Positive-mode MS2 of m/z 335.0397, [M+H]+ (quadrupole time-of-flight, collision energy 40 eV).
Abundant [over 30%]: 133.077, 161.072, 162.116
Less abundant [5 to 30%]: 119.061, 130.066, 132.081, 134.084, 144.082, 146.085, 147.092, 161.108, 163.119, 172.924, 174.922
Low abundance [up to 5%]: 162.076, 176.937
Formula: C15H15BrN2O2
Fragments: 172.924 C5H2BrO2+; 162.116 C10H14N2+; 161.072 C9H9N2O+; 133.077 C8H9N2+; 130.066 C9H8N+
Rdbe: 9
Smiles: o1ccc(Br)c1C(=O)N1CCCN(C)c2ccccc21
